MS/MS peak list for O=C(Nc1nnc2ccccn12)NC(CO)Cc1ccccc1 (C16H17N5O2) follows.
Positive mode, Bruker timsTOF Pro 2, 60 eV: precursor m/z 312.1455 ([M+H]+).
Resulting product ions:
mass/charge:
66.034 67.042 91.055 93.045 94.053 108.055 135.067 161.046
int:
10 7 9 100 36 3 42 25
label:
- - [C7H7+] - - - [C6H7N4+] [C7H5N4O+]
CCS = 173.2
